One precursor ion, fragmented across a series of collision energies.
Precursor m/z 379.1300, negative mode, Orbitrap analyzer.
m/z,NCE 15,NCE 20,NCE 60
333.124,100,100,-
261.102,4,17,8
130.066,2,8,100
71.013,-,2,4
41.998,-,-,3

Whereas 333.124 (C20H17N2O3-) is the most intense fragment under gentle conditions, 130.066 (C9H8N-) prevails under harsh ones.
Q: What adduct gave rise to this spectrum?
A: [M+HCOO]-
Q: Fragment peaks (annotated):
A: 333.124 C20H17N2O3-, 261.102 C17H13N2O-, 130.066 C9H8N-
Q: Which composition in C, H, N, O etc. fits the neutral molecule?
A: C20H18N2O3
Q: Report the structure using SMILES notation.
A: Cc1[nH]c2ccccc2c1C1c2ccccc2C(=O)N1CCC(=O)O
